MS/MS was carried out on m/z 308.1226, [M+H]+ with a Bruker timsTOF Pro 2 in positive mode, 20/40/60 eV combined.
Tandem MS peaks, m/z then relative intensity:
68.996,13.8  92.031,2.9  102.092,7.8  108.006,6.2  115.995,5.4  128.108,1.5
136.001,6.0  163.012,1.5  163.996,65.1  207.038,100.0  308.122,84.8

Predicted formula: C12H16F3N3O3. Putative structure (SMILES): CC1COCCN1CCNC(=O)c1conc1C(F)(F)F.
